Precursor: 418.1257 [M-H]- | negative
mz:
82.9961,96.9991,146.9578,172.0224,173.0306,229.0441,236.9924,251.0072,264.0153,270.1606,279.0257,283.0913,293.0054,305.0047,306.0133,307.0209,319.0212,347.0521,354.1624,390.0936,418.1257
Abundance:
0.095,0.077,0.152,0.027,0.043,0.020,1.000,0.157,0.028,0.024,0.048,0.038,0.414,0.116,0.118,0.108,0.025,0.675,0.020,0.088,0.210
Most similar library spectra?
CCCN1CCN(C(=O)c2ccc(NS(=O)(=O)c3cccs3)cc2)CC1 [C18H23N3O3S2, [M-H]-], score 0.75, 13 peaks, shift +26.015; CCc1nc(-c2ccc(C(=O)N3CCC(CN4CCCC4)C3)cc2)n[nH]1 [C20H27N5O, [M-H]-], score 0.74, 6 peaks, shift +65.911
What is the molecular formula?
C20H25N3O3S2
What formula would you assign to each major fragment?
390.0936 C18H20N3O3S2-; 347.0521 C16H15N2O3S2-; 307.0209 C13H11N2O3S2-; 305.0047 C13H9N2O3S2-; 293.0054 C12H9N2O3S2-; 236.9924 C10H7NO2S2-; 146.9578 C4H3O2S2-; 82.9961 C4H3S-
Structure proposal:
O=C(c1ccc(NS(=O)(=O)c2cccs2)cc1)N1CCC(N2CCCC2)CC1
Exam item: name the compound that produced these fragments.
N-{4-[4-(pyrrolidin-1-yl)piperidine-1-carbonyl]phenyl}thiophene-2-sulfonamide
Instrument:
Bruker timsTOF Pro 2
Which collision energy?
60 eV
CCS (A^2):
211.0
